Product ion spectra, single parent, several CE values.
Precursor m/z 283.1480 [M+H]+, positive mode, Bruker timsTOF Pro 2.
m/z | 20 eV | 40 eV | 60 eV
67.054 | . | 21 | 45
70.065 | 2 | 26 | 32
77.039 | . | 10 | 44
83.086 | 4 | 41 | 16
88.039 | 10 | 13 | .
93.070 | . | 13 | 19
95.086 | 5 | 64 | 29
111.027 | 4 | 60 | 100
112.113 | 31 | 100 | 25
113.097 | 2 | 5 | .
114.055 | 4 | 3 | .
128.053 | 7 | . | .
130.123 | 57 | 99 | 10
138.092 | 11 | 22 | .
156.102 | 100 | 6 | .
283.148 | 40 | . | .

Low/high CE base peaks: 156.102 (C8H14NO2+) / 111.027 (C6H7S+).
Question: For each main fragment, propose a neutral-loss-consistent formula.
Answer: 156.102 C8H14NO2+, 138.092 C8H12NO+, 130.123 C7H16NO+, 112.113 C7H14N+, 111.027 C6H7S+, 95.086 C7H11+, 93.070 C7H9+, 83.086 C6H11+
Question: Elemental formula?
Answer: C14H22N2O2S
Question: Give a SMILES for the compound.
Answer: O=C(NCCc1ccsc1)N1CCCC(CO)CC1
Question: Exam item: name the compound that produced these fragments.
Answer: 4-(hydroxymethyl)-N-[2-(thiophen-3-yl)ethyl]azepane-1-carboxamide
